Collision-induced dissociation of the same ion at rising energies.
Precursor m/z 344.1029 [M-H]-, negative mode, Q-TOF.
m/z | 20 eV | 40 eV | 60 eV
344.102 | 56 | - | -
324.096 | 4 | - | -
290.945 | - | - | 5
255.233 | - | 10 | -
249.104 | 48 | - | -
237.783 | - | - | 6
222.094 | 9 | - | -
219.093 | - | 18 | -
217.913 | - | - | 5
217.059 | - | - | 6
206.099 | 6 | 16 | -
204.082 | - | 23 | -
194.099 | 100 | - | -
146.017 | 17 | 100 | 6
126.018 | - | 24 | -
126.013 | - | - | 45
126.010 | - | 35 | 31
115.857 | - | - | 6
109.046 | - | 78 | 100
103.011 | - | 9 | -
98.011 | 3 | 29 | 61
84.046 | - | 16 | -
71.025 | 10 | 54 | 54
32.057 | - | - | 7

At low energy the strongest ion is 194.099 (C11H13FNO-), but at high energy 109.046 (C7H6F-) outgrows it.
Empirical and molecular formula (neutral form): C15H15F4N3O2. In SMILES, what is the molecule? CC(CC(=O)NCc1nc(C(F)(F)F)no1)Cc1cccc(F)c1.
